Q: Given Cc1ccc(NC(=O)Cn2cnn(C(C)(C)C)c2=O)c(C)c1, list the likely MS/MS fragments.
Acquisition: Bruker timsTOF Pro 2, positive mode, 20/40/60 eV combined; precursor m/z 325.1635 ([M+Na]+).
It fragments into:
111.104, 0.06; 156.052, 0.07 C7H7N3Na+; 184.051, 0.14; 215.094, 0.21 C11H11N4O+; 269.102, 1.00 C12H14N4NaO2+; 325.163, 0.73 C16H22N4NaO2+
Collision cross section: 186.4
